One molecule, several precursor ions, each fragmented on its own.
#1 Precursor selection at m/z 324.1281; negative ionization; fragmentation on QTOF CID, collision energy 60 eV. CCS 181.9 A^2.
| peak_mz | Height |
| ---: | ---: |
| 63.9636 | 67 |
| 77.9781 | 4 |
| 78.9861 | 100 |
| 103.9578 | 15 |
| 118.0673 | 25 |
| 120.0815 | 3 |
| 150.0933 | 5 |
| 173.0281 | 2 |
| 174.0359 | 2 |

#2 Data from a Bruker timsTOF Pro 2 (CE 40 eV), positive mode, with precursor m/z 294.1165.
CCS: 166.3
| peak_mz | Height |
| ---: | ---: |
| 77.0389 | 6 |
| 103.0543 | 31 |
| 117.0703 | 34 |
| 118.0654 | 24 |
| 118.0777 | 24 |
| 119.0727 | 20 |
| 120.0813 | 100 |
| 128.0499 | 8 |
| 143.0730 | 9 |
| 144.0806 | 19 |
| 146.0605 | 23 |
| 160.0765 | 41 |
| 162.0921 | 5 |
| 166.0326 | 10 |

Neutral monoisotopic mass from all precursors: 325.1354 from 324.1281 as [M-H]-; 325.1354 from 294.1165 as [M+H-CH3OH]+.
What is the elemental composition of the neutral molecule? C16H23NO4S
Fragment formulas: from the [M-H]- precursor, 150.0933 C9H12NO-, 118.0673 C8H8N-, 103.9578 C2O3S-, 78.9861 CH3O2S-, 63.9636 O2S-
Enter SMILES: COC(C)c1cccc(NC(=O)CS(=O)(=O)C2CCCC2)c1
